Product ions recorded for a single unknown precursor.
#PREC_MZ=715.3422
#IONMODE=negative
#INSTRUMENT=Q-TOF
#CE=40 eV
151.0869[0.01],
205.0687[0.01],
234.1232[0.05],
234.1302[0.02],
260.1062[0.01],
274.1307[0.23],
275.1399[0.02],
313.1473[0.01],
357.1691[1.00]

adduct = [2M-H]-
formula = C17H22N6O3
smiles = n1[nH]c2c(c1C(=O)N1CCN(c3cnn(C)c3)C(=O)C1)CC(C)OC2C
